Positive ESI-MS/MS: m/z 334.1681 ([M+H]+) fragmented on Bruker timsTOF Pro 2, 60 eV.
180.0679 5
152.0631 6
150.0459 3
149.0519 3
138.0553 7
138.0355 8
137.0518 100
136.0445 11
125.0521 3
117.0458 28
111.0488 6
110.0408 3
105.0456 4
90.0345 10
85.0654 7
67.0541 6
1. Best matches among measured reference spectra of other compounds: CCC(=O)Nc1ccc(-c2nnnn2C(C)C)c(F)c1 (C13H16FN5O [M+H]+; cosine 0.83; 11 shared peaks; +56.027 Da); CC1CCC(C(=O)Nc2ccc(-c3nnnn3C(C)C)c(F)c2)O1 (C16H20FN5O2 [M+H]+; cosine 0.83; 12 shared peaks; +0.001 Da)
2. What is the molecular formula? C16H20FN5O2
3. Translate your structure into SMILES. c1(-c2nnnn2C(C)C)ccc(NC(=O)C2CCCOC2)cc1F
